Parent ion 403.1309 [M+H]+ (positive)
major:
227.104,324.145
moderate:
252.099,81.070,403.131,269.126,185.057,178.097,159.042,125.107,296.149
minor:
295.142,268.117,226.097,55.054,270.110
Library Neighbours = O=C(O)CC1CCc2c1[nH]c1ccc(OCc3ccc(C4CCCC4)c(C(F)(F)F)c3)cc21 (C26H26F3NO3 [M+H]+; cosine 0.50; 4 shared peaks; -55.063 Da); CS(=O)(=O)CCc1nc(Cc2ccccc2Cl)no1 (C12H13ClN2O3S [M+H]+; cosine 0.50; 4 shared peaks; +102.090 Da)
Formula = C18H21F3N2O3S
Fragments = 324.145 C17H19F3N2O+, 269.126 C14H16F3N2+, 227.104 C13H14F3+, 185.057 C10H8F3+, 81.070 C6H9+
Smiles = CC(c1nc(C2(c3cccc(C(F)(F)F)c3)CCCCC2)no1)S(C)(=O)=O
Instrument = Orbitrap ID-X
Collision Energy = NCE 20
